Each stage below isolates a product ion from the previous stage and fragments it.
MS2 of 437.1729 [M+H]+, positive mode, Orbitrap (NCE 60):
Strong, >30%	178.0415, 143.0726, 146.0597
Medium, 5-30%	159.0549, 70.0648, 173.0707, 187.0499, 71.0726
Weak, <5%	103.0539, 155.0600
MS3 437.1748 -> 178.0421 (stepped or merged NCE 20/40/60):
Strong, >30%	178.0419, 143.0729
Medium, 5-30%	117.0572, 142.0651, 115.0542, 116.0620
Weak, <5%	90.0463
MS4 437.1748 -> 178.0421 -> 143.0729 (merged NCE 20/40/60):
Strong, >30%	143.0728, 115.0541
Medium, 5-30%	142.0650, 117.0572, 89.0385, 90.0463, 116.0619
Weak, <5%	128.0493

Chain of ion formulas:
C24H26ClN4O2+ -(C14H17N3O2)-> C10H9ClN+ -(Cl)-> C10H9N+
What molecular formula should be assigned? C24H25ClN4O2. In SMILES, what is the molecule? CC(C)Cn1nc(CC(=O)NCCc2c[nH]c3ccc(Cl)cc23)c2ccccc2c1=O.
